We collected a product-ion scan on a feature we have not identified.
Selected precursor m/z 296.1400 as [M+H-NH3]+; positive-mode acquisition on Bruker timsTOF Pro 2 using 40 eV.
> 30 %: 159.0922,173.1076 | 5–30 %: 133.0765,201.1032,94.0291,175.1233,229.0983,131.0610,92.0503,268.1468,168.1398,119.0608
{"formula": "C17H20N4O2", "smiles": "NC(=O)c1ccc(NC(=O)c2ccc[nH]2)cc1N1CCCCC1"}
